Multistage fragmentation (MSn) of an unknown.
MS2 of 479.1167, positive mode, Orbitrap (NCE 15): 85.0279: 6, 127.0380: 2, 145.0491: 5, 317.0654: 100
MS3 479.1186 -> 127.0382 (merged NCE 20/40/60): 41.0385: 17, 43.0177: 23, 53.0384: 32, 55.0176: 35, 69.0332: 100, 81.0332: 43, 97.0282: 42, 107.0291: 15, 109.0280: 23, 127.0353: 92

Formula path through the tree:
C22H23O12+ -(C16H16O9)-> C6H7O3+
ADDUCT: [M+H]+
FORMULA: C22H22O12
CLASS: Flavonoid glycosides
NP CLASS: Shikimates and Phenylpropanoids; Flavonoids
SMILES: COc1cc(-c2oc3cc(O)cc(O)c3c(=O)c2OC2OC(CO)C(O)C(O)C2O)ccc1O
NAME: isorhamnetin-3-O-glucoside
